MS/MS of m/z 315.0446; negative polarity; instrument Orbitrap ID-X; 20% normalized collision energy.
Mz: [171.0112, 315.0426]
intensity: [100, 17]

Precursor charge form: [M-H]-
What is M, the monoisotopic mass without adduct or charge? 316.0518
Predicted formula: C15H12N2O4S
Structural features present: sulfonamide, benzene ring
Name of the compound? 4-methyl-N-(4-oxo-4H-3,1-benzoxazin-2-yl)benzenesulfonamide
Translate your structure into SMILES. Cc1ccc(S(=O)(=O)Nc2nc3ccccc3c(=O)o2)cc1
